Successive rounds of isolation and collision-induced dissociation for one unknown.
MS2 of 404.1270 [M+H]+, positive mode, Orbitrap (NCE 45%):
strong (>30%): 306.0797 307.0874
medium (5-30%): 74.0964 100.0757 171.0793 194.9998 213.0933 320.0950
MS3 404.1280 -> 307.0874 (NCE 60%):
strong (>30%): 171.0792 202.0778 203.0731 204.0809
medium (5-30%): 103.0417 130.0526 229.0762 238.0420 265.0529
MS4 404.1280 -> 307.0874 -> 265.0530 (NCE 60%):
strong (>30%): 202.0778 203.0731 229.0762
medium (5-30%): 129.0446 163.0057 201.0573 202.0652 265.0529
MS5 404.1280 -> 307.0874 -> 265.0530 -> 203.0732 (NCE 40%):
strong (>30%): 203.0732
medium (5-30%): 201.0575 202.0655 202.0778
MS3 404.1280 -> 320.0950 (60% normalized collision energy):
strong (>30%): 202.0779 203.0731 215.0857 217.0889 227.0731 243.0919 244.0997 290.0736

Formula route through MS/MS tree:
C22H19ClN5O+ -(C3H4N2O)-> C19H15ClN3+
Formula: C22H18ClN5O
Name: BET-BAY 002
Smiles: Cc1nnc(CC2C=C(c3ccc(Cl)cc3)c3ccccc3-n3c(C)nnc32)o1
